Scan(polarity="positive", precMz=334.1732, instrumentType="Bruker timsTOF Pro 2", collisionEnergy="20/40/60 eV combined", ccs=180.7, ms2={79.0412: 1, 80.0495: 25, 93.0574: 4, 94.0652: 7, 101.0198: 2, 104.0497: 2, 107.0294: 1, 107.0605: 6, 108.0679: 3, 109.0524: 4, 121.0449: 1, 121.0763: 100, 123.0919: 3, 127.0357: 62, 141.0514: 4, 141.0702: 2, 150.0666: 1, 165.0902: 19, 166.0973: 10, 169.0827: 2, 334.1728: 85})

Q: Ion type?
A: [M+H]+
Q: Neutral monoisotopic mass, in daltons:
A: 333.1653
Q: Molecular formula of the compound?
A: C18H21F2N3O
Q: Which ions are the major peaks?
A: 127.0357 C7H5F2+; 121.0763 C7H9N2+; 80.0495 C5H6N+
Q: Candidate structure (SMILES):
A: CC(C)C(NC(=O)N(C)Cc1ccncc1)c1ccc(F)cc1F
